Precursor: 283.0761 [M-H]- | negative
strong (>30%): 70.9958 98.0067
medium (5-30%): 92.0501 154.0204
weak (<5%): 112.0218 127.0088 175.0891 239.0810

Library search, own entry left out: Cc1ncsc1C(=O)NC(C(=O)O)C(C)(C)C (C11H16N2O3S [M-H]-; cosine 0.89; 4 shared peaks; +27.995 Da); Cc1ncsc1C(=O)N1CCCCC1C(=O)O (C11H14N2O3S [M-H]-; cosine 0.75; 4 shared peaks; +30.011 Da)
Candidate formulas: C12H13F5O2 (-0.7 ppm), C12H16N2O4S (+1.1 ppm), C10H21O5PS (-4.8 ppm), C10H15F3N2O2S (+9.7 ppm); 43 CHNOPSFCl formulas within 10 ppm
Formula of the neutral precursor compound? C12H16N2O4S
Annotated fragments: 154.0204 C6H6N2OS-; 98.0067 C4H4NS-; 92.0501 C6H6N-
Does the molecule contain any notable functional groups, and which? carboxylic acid, amide, thiazole
Translate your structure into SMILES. Cc1ncsc1C(=O)N(CC(=O)O)C1CCOCC1
Instrument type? Bruker timsTOF Pro 2
Energy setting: 40 eV
CCS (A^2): 176.9
